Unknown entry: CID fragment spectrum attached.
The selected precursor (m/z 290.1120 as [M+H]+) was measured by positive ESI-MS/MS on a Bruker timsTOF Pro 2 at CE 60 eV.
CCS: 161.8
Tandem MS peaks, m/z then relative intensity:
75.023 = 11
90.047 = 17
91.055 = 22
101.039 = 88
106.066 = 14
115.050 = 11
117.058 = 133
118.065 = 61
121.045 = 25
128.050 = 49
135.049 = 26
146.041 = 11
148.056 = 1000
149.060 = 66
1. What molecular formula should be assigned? C12H14F3N3O2
2. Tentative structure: CNC(=O)NC(=O)CNc1ccccc1CC(F)(F)F
